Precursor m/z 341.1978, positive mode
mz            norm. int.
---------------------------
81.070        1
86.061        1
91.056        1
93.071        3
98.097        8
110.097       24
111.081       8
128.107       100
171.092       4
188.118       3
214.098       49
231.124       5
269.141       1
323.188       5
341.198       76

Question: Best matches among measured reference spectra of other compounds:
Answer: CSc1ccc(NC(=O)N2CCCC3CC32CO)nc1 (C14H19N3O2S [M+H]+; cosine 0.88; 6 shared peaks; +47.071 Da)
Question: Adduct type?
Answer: [M+H]+
Question: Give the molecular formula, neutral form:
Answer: C19H24N4O2
Question: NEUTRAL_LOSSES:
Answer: H2O (water) to 323.188
Question: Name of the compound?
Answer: 3-(2-cyclopropyloxolan-3-yl)-1-{2-[4-(1H-pyrazol-1-yl)phenyl]ethyl}urea
Question: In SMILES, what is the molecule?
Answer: O=C(NCCc1ccc(-n2cccn2)cc1)NC1CCOC1C1CC1
Question: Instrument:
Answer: Bruker timsTOF Pro 2
Question: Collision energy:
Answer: 20 eV
Question: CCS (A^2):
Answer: 175.4
